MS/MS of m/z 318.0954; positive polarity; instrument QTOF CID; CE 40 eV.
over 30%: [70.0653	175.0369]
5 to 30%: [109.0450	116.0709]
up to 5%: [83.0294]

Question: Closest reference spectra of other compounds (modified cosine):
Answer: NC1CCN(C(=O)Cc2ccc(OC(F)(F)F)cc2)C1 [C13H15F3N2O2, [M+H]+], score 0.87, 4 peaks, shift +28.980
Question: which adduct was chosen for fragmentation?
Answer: [M+H]+
Question: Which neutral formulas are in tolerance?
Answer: C14H14F3NO4 (+2.0 ppm), C17H13F2NO3 (+5.6 ppm), C12H14ClF2N5O (+8.3 ppm); 61 CHNOPSFCl formulas within 10 ppm
Question: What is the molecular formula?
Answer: C14H14F3NO4
Question: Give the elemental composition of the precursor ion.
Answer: C14H15F3NO4+
Question: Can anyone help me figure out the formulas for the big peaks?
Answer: 175.0369 C8H6F3O+; 116.0709 C5H10NO2+; 70.0653 C4H8N+
Question: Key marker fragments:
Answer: 70.0653 = pyrrolinium (proline/pyrrolidine immonium)
Question: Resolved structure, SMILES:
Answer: O=C(O)C1CCCN1C(=O)Cc1cccc(OC(F)(F)F)c1
